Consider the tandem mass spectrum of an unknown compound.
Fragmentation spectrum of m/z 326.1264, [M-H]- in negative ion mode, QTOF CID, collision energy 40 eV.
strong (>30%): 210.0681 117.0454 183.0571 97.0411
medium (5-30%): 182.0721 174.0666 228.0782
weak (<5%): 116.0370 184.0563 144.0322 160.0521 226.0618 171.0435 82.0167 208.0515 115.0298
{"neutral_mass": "327.1331", "formula": "C16H17N5O3", "smiles": "Cn1cc(OC2CN(C(=O)c3cccc4cn[nH]c34)CC2O)cn1"}
